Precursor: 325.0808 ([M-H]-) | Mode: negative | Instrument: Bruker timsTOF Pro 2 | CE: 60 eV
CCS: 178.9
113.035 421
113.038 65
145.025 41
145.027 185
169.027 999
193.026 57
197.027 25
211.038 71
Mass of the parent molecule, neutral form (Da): 326.0878. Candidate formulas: C15H13F3N2O3 (+0.8 ppm), C13H24ClO3PS (+2.6 ppm), C15H16ClF5 (+6.2 ppm), C8H16F2N8S2 (-8.2 ppm); 82 CHNOPSFCl formulas within 10 ppm. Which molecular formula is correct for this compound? C15H13F3N2O3. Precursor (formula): C15H12F3N2O3-. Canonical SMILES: CNC(=O)CNC(=O)c1ccc(-c2cccc(C(F)(F)F)c2)o1. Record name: N-methyl-2-({5-[3-(trifluoromethyl)phenyl]furan-2-yl}formamido)acetamide.
